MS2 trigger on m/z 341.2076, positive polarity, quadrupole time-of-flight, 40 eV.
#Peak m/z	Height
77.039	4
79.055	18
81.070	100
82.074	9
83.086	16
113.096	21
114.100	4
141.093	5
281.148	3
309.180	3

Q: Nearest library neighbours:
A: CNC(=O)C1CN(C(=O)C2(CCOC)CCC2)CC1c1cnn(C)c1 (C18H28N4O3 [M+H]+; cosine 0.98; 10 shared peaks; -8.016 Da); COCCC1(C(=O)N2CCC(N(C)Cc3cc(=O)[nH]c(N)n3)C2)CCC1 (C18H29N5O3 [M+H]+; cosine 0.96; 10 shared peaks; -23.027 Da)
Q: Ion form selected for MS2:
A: [M+H]+
Q: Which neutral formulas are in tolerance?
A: C17H28N2O5 (+1.5 ppm), C20H27F3O (-3.2 ppm), C12H29ClN6O3 (+4.0 ppm); 32 CHNOPSFCl formulas within 10 ppm
Q: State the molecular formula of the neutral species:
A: C17H28N2O5
Q: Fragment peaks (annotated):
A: 113.096 C7H13O+, 83.086 C6H11+, 81.070 C6H9+, 79.055 C6H7+, 77.039 C6H5+
Q: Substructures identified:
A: carboxylic acid, amide, methoxy, tertiary amine, piperazine
Q: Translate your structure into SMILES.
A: COCCC1(C(=O)N2CCN(C3(C(=O)O)CCOC3)CC2)CCC1
Q: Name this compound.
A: 3-{4-[1-(2-methoxyethyl)cyclobutanecarbonyl]piperazin-1-yl}oxolane-3-carboxylic acid
